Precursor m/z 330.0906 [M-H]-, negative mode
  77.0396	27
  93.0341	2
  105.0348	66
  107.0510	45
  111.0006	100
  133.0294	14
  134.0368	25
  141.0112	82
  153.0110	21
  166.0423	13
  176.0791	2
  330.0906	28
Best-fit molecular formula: C18H18ClNO3. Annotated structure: c1(Cl)cccc(C2CN(C(=O)Cc3ccc(O)cc3)CCO2)c1. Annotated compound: 1-[2-(3-chlorophenyl)morpholin-4-yl]-2-(4-hydroxyphenyl)ethan-1-one. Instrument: Bruker timsTOF Pro 2. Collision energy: 40 eV. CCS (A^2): 177.8.
